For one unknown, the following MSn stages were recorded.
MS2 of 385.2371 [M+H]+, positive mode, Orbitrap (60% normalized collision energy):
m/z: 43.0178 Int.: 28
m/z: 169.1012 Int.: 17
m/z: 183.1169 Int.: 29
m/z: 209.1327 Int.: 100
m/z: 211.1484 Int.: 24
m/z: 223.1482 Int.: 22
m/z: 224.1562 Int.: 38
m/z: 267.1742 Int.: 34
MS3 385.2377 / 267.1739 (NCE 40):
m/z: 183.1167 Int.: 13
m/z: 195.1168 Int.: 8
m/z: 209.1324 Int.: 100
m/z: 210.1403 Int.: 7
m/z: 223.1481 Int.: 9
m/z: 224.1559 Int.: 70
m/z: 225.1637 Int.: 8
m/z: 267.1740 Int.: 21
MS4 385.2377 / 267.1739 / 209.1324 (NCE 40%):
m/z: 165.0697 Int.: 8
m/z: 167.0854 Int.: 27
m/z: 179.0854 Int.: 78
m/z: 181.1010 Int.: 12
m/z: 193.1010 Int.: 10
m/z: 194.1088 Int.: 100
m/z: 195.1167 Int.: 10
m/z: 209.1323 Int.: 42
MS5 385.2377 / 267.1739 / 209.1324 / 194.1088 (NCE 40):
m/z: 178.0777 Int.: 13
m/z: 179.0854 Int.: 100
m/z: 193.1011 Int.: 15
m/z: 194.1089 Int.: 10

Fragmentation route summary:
C24H33O4+, minus C5H10O3 gives C19H23O+, minus C3H6O gives C16H17+, minus CH3 gives C15H14+
1. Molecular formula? C24H32O4
2. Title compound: Megestrol acetate
3. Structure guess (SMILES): CC(=O)OC1(C(C)=O)CCC2C3C=C(C)C4=CC(=O)CCC4(C)C3CCC21C
